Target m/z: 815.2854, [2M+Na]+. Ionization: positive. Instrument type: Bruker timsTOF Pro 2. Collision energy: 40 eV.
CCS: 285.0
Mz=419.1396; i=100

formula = C22H21FN2O4
rdbe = 13
